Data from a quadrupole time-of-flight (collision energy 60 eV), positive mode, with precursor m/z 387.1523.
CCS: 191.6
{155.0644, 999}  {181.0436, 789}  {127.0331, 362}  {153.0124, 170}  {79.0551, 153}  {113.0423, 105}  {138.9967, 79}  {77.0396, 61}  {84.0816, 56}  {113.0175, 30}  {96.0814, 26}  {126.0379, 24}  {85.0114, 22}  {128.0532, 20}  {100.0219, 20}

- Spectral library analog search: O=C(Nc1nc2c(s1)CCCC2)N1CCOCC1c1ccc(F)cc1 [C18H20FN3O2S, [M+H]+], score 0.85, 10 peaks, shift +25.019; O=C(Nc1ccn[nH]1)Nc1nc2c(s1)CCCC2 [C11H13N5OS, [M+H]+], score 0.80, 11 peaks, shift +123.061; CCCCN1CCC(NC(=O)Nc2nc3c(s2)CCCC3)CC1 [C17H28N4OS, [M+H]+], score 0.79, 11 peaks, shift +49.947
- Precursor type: [M+H]+
- Neutral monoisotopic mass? 386.1446
- What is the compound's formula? C16H26N4O3S2
- Annotate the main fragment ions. 181.0436 C8H9N2OS+; 155.0644 C7H11N2S+; 153.0124 C6H5N2OS+; 138.9967 C5H3N2OS+; 127.0331 C5H7N2S+; 113.0175 C4H5N2S+; 84.0816 C5H10N+
- what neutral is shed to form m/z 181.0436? C8H18N2O2S
- Proposed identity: 1-[1-(propane-1-sulfonyl)piperidin-4-yl]-3-(4,5,6,7-tetrahydro-1,3-benzothiazol-2-yl)urea
- Structure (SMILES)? CCCS(=O)(=O)N1CCC(NC(=O)Nc2nc3c(s2)CCCC3)CC1
